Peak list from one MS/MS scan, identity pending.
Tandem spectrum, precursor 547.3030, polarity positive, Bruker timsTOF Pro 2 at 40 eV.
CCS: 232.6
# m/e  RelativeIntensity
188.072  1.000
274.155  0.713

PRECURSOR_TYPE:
[2M+H]+
Elemental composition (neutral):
C15H19N3O2
Proposed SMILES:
NC1CCN(C(=O)c2ccc(N3CCCC3=O)cc2)C1
